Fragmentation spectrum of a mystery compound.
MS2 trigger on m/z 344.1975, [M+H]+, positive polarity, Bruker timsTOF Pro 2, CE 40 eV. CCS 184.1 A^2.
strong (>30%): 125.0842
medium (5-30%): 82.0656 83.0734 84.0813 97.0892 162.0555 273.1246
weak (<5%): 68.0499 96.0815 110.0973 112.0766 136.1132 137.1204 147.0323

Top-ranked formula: C19H25N3O3
Can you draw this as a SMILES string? COc1cc(C#N)ccc1OCC(=O)N1CCCC1CN1CCCC1
